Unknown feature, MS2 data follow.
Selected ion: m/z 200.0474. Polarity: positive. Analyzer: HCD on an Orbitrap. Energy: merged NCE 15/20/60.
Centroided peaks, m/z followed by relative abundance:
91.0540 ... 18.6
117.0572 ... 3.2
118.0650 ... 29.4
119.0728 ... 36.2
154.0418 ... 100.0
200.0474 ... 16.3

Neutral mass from [M+H]+: 200.0474 - 1.0073 = 199.0401 Da.
5 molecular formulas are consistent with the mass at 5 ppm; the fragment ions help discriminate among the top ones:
C9H10ClNO2 +0.6 ppm, 100%
C8H10NO3P +1.5 ppm, 100%
C7H6FN3O3 +4.0 ppm, 10%
NOTE: C9H10ClNO2 and C8H10NO3P tie on coverage -> reporting C9H10ClNO2 (+0.6 ppm, RDBE 5)
Identify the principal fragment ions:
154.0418 C8H9ClN+, loss of formic acid (or H2O + CO) (CH2O2)
119.0728 C8H9N+, loss of CH2ClO2
118.0650 C8H8N+, loss of CH3ClO2
117.0572 C8H7N+, loss of CH4ClO2
91.0540 C7H7+, loss of C2H4ClNO2; benzyl/tropylium
Verdict: NC(Cc1ccccc1Cl)C(=O)O (formula C9H10ClNO2).
